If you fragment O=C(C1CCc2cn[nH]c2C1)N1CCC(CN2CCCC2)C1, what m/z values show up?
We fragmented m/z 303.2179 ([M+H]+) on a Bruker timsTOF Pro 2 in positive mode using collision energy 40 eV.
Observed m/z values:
strong (>30%): 121.0769 [C7H9N2+] 84.0811 [C5H10N+] 155.1549 [C9H19N2+]
medium (5-30%): 94.0657 [C6H8N+] 303.2173 [C17H27N4O+]
weak (<5%): 149.0716 [C8H9N2O+] 80.0495 [C5H6N+] 138.1290 [C9H16N+] 86.0964 [C5H12N+]
